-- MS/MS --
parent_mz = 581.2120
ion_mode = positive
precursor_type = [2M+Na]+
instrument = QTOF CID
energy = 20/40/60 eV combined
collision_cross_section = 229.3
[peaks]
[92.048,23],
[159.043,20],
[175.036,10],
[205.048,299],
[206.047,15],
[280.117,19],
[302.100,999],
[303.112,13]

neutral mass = 279.1107
formula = C14H17NO5
groups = carboxylic acid, amide, methoxy, benzene ring
smiles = COc1ccccc1OCC(=O)NC1(C(=O)O)CCC1
name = 1-[2-(2-methoxyphenoxy)acetamido]cyclobutane-1-carboxylic acid
